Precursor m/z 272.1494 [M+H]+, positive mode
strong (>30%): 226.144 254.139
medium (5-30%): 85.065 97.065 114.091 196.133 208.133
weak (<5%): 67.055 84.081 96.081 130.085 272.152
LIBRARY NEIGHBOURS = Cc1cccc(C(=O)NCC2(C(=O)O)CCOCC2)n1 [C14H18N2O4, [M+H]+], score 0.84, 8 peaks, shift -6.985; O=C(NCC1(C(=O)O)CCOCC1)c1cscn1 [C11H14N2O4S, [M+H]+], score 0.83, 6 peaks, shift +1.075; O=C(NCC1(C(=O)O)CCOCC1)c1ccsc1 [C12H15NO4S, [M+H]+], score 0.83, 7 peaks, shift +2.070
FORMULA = C13H21NO5
PRECURSOR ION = C13H22NO5+
FRAGMENTS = 254.139 C13H20NO4+; 226.144 C12H20NO3+; 196.133 C11H18NO2+; 97.065 C6H9O+; 85.065 C5H9O+
NEUTRAL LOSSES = H2O (water) to 254.139, CH2O2 (formic acid (or H2O + CO)) to 226.144
GROUPS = carboxylic acid, amide
SMILES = C1(CNC(=O)C2CCCCO2)(C(=O)O)CCOCC1
INSTRUMENT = Bruker timsTOF Pro 2
COLLISION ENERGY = 20 eV
CCS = 237.7
